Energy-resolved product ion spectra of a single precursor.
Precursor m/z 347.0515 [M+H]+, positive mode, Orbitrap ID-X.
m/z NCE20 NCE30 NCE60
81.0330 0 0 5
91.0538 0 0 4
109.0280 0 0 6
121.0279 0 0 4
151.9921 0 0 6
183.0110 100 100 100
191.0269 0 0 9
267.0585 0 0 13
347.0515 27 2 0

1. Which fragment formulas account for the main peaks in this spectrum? 267.0585 C15H11N2OS+, 183.0110 C8H7O3S+
2. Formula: C16H14N2O3S2
3. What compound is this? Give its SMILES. n1c(C)sc2ccc(NC(=O)c3ccccc3S(C)(=O)=O)cc12
